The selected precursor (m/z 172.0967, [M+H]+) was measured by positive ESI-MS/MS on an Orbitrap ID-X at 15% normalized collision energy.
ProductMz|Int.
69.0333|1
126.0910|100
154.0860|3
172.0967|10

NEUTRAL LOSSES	CH2O2 (formic acid (or H2O + CO)) to 126.0910
FORMULA	C8H13NO3
GROUPS	carboxylic acid, lactam
SMILES	CCC(C(=O)O)N1CCCC1=O
NAME	2-(2-oxopyrrolidin-1-yl)butanoic Acid
